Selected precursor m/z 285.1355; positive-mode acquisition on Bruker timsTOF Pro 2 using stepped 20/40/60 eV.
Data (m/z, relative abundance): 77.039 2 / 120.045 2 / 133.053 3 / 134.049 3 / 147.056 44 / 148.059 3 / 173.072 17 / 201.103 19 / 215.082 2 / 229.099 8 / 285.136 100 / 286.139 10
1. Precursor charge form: [M+H]+
2. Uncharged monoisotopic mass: 284.1273
3. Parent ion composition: C15H17N4O2+
4. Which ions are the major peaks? 201.103 C12H13N2O+, 173.072 C10H9N2O+, 147.056 C8H7N2O+
5. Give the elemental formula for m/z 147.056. C8H7N2O+
6. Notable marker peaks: 77.039 = phenyl
7. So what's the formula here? C15H16N4O2
8. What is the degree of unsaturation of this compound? 10
9. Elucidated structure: Cc1noc(C2CCN(c3nc4ccccc4o3)CC2)n1
